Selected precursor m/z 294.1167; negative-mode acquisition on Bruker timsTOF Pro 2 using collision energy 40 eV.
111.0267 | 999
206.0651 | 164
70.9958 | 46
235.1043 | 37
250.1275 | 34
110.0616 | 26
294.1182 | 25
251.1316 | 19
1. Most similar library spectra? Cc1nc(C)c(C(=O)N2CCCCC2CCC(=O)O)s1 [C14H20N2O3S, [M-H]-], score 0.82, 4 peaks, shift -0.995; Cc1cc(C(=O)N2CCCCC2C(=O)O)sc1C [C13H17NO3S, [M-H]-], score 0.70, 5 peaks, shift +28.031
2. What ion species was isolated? [M-H]-
3. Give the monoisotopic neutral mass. 295.1242
4. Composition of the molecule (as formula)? C15H21NO3S
5. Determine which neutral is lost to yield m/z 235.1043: C2H3O2
6. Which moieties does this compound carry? carboxylic acid; amide; piperidine; thiophene
7. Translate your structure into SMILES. Cc1scc(C(=O)N2CCCC(CCC(=O)O)C2)c1C
8. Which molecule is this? 3-[1-(4,5-dimethylthiophene-3-carbonyl)piperidin-3-yl]propanoic acid
